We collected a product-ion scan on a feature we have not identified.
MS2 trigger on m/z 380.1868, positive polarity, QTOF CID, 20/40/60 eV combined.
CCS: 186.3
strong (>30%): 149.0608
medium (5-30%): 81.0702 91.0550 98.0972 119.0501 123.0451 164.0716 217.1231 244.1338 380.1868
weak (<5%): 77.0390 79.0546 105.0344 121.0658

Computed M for [M+H]+: 380.1868 - 1.0073 = 379.1795
Neutral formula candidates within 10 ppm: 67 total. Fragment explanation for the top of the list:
C20H26FNO5 +0.1 ppm, 100%
C16H25N7O2S +1.3 ppm, 100%
C23H25NO4 +3.1 ppm, 100%
C13H23F2N7O4 +4.1 ppm, 100%
Result: C23H25NO4 (+3.1 ppm, RDBE 12). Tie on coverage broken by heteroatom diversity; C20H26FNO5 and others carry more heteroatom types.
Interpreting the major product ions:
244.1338 C15H18NO2+, loss of C8H8O2
217.1231 C14H17O2+, loss of C9H9NO2
164.0716 C9H10NO2+, loss of C14H16O2
149.0608 C9H9O2+, loss of C14H17NO2
119.0501 C8H7O+, loss of C15H19NO3
91.0550 C7H7+, loss of C16H19NO4; benzyl/tropylium
81.0702 C6H9+, loss of C17H17NO4
Annotated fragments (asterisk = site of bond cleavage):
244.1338 *C1(CNC(=O)C2Cc3ccccc3O2)CCCC1
217.1231 *CC1(c2ccc3c(c2)OCCO3)CCCC1
164.0716 *NC(=O)C1Cc2ccccc2O1
149.0608 *C(=O)C1Cc2ccccc2O1
Final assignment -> N-{[1-(2,3-dihydro-1,4-benzodioxin-6-yl)cyclopentyl]methyl}-2,3-dihydro-1-benzofuran-2-carboxamide, C23H25NO4, O=C(NCC1(c2ccc3c(c2)OCCO3)CCCC1)C1Cc2ccccc2O1
